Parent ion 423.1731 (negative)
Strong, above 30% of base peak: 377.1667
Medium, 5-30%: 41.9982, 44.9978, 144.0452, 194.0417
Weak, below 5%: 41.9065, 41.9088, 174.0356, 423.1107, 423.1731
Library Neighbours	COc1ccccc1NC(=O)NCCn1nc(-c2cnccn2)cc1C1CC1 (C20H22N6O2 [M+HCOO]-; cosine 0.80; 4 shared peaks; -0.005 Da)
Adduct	[M+HCOO]-
Candidate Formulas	C16H28F5O2P (+0.5 ppm), C15H25ClF2N6O (+0.7 ppm), C20H24F2N2O3 (-1.6 ppm), C21H28FO3P (-2.9 ppm), C20H27ClF4 (+3.1 ppm); 40 CHNOPSFCl formulas within 5 ppm
Formula	C20H24F2N2O3
Precursor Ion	C21H25F2N2O5-
Class	Quinolines and derivatives / Quinoline carboxamides
Groups	amide; alcohol; benzene ring; pyridine
Name	HPGDS inhibitor 2
Smiles	N(C(=O)c1cnc2cc(OC(F)F)ccc2c1)C1CCC(C(C)(C)O)CC1
Instrument	Orbitrap ID-X
Collision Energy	NCE 15/20/60 merged
